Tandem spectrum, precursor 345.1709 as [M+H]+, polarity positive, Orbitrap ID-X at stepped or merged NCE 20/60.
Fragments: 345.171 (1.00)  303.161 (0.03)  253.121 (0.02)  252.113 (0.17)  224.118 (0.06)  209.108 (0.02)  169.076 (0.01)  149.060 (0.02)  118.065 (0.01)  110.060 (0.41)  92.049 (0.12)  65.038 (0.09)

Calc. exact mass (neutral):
344.1637
Calculated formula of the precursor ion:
C21H21N4O+
What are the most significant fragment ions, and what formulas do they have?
252.113 C15H14N3O+; 224.118 C14H14N3+; 92.049 C6H6N+
Calculated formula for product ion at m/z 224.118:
C14H14N3+
Neutral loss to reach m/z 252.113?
C6H7N
Composition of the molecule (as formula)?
C21H20N4O
Double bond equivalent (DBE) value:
14
Predicted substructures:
lactam, benzene ring, pyridine, pyrimidine
Suggested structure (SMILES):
Cc1ccc(-c2nc(C)c3c(n2)N(Cc2ccccn2)C(=O)CC3)cc1
